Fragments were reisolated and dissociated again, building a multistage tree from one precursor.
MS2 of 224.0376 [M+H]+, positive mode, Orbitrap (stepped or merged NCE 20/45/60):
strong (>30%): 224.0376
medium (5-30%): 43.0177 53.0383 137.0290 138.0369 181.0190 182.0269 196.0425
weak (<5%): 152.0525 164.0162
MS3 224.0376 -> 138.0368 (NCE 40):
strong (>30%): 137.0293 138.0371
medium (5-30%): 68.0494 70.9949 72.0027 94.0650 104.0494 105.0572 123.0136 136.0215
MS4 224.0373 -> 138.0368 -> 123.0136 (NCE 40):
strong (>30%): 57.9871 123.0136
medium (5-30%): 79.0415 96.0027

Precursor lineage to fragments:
C10H10NO3S+ -(C3H2O3)-> C7H8NS+ -(CH3)-> C6H5NS+
FORMULA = C10H9NO3S
NAME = 4-methyl-2-(5-methylfuran-2-yl)-1,3-thiazole-5-carboxylic acid
SMILES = Cc1ccc(-c2nc(C)c(C(=O)O)s2)o1
